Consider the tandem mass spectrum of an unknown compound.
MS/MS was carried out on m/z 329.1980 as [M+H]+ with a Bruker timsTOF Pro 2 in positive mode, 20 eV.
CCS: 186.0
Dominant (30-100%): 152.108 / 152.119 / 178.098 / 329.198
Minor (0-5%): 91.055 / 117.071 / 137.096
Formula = C18H24N4O2
Smiles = N(C(=O)NC(CO)Cc1ccccc1)c1ccc(C(C)(C)C)nn1
